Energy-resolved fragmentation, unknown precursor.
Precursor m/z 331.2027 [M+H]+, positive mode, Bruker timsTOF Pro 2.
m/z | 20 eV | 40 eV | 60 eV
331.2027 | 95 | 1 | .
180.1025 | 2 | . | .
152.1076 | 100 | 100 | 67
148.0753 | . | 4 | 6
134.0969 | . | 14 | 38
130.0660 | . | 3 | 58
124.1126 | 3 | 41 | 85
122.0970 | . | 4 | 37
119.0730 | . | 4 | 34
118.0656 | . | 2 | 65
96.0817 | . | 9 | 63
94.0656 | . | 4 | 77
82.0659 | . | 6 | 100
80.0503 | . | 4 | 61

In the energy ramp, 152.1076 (C9H14NO+) starts as the base peak and 82.0659 (C5H8N+) ends as it.
From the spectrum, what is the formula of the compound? C19H26N2O3. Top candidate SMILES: CCN(C(=O)C1CCN(C2CC2)CC1)c1ccccc1C(=O)OC.
